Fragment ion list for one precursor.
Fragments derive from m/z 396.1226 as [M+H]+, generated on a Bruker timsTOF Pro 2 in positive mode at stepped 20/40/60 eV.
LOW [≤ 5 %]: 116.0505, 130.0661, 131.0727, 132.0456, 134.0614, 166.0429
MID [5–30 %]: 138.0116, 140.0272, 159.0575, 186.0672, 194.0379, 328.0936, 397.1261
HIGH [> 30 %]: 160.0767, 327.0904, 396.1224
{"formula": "C20H18ClN5O2", "groups": "amide; lactam; benzene ring; aryl chloride", "smiles": "O=C(NC1CCN(c2ccc(Cl)cc2)C1=O)c1ccccc1Cn1cncn1"}
